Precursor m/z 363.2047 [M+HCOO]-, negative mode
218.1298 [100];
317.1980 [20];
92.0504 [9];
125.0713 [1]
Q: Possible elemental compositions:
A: C17H26N4O2 (+2.9 ppm), C12H27ClN8 (+5.6 ppm), C12H24F2N8 (-8.5 ppm); 14 CHNOPSFCl formulas within 10 ppm
Q: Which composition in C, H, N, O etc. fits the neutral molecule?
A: C17H26N4O2
Q: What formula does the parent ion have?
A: C18H27N4O4-
Q: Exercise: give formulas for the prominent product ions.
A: 317.1980 C17H25N4O2-; 218.1298 C12H16N3O-; 92.0504 C6H6N-
Q: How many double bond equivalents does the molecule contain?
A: 7
Q: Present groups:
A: amide, urea, pyridine, piperidine
Q: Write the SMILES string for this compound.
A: Cc1cncc(C(=O)NC2CCN(C(=O)NC(C)(C)C)CC2)c1
Q: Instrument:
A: Bruker timsTOF Pro 2
Q: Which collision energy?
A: 20/40/60 eV combined
Q: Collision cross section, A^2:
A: 191.2
